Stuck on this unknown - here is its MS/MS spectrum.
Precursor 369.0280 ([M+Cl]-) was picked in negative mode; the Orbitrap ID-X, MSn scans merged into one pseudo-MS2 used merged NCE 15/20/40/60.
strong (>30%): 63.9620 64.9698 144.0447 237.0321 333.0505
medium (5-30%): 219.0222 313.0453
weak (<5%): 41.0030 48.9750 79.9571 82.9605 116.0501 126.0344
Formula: C13H13F3N2O3S
Smiles: C(CC(F)(F)F)S(=O)(=O)NCc1cncc(-c2ccco2)c1
